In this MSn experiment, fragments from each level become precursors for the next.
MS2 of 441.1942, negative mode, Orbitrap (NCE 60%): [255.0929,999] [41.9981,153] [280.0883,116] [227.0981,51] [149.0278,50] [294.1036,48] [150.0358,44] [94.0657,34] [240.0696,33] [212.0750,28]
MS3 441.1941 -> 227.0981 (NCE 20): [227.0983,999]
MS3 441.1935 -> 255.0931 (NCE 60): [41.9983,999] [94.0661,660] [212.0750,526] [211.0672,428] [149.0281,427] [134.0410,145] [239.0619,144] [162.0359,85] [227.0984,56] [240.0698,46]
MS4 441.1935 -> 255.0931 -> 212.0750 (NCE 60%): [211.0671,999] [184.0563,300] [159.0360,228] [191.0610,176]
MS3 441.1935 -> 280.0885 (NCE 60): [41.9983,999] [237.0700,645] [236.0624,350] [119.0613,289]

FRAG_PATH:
C23H26FN4O4- -(C9H14N2O4)-> C14H12FN2-
Adduct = [M-H]-
Formula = C23H27FN4O4
Smiles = Cc1[nH]c(C=C2C(=O)Nc3ccc(F)cc32)c(C)c1C(=O)NCC(O)CN1CCOCC1
